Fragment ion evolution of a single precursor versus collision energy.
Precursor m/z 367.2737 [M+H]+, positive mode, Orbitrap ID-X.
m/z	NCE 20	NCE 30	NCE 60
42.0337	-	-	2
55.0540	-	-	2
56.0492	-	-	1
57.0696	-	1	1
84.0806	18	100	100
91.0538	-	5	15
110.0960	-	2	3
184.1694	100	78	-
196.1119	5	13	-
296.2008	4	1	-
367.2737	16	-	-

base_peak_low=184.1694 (C11H22NO+); base_peak_high=84.0806 (C5H10N+)
1. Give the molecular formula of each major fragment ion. 196.1119 C14H14N+; 184.1694 C11H22NO+; 91.0538 C7H7+; 84.0806 C5H10N+
2. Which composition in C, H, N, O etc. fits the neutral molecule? C24H34N2O
3. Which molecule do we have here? bepridil
4. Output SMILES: CC(C)COCC(CN(Cc1ccccc1)c1ccccc1)N1CCCC1
